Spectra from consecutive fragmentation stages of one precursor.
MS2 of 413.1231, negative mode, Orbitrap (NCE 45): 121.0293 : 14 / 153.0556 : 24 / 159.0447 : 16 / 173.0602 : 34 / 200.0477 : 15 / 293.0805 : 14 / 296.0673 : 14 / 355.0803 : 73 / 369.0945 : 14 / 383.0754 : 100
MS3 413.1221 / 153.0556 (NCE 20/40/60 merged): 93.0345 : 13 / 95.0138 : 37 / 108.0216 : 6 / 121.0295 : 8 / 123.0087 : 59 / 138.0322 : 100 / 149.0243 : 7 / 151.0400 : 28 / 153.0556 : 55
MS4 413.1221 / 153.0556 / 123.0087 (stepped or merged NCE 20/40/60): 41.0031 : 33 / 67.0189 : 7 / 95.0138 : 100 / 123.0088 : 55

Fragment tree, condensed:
C22H21O8-, minus C14H12O5 gives C8H9O3-, minus C2H6 gives C6H3O3-
Adduct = [M-H]-
Formula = C22H22O8
Smiles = COc1cc(C2c3cc4c(c(O)c3CC3COC(=O)C32)OCO4)cc(OC)c1OC
Name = beta-Peltatin
